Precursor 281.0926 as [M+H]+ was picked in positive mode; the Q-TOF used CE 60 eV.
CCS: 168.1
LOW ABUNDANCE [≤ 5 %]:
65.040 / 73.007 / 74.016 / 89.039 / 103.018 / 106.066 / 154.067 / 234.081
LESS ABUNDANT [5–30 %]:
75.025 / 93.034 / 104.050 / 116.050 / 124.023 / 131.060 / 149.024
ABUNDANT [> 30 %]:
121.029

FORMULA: C16H12N2O3
PRECURSOR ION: C16H13N2O3+
SMILES: O=C(O)c1cccc(C(=O)Nc2ccc3[nH]ccc3c2)c1
